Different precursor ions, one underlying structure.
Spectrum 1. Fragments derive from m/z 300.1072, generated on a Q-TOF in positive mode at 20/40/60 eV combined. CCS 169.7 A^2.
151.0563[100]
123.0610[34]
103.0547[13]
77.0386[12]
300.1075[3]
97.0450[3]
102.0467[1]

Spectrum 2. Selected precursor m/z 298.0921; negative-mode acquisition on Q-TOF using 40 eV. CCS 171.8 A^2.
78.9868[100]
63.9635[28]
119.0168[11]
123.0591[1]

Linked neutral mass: 299.0999 from 300.1072 as [M+H]+, 299.0994 from 298.0921 as [M-H]-
Composition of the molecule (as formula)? C14H18FNO3S
Which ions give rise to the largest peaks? from the [M-H]- precursor, 119.0168 C4H7O2S-; 78.9868 CH3O2S-; 63.9635 O2S-
Putative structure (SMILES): c1(F)c(C)cc(C(=O)NCC2(S(C)(=O)=O)CC2)cc1C
